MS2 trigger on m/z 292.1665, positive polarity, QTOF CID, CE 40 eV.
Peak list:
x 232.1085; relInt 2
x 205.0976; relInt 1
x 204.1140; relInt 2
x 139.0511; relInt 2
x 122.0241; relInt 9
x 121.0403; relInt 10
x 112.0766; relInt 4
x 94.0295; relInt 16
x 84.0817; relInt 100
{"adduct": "[M+H]+", "formula": "C15H21N3O3", "rdbe": "7", "smiles": "CC(C)Oc1cccc(C(=O)NC2CCCCNC2=O)n1"}
